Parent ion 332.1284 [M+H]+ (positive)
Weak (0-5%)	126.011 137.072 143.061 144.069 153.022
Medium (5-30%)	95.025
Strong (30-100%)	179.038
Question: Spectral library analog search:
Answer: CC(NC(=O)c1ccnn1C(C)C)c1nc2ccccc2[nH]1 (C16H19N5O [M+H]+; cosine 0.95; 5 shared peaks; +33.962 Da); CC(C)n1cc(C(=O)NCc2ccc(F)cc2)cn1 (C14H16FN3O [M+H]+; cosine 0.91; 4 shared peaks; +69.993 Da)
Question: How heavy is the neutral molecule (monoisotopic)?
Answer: 331.1200
Question: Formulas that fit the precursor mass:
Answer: C16H18ClN5O (+3.4 ppm), C12H23ClFNO6 (+4.0 ppm), C10H25N3O5S2 (-7.4 ppm); 59 CHNOPSFCl formulas within 10 ppm
Question: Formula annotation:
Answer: C16H18ClN5O
Question: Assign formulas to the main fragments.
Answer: 179.038 C9H8ClN2+; 144.069 C9H8N2+; 95.025 C4H3N2O+
Question: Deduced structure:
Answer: CC(NC(=O)c1ccnn1C(C)C)c1nc2cc(Cl)ccc2[nH]1
Question: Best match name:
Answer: N-[1-(5-chloro-1H-1,3-benzodiazol-2-yl)ethyl]-1-(propan-2-yl)-1H-pyrazole-5-carboxamide
Question: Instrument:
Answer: Bruker timsTOF Pro 2
Question: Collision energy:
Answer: 40 eV
Question: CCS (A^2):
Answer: 184.6
